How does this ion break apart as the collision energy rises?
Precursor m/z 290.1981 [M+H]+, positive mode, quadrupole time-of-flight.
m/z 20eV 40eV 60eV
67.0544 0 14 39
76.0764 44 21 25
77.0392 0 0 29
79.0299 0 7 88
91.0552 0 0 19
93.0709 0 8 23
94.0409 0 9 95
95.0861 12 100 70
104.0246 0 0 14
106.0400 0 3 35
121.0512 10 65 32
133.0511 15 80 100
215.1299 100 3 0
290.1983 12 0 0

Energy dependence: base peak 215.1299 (C12H15N4+) at low CE -> 133.0511 (C6H5N4+) at high CE.
Main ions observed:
215.1299 C12H15N4+; 133.0511 C6H5N4+; 121.0512 C5H5N4+; 106.0400 C5H4N3+; 104.0246 C5H2N3+; 95.0861 C7H11+; 94.0409 C4H4N3+; 93.0709 C7H9+
Best-fit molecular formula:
C15H23N5O
Translate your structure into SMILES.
OCCN(C)C1(CNc2nccnc2C#N)CCCCC1
Q: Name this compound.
3-[({1-[(2-hydroxyethyl)(methyl)amino]cyclohexyl}methyl)amino]pyrazine-2-carbonitrile
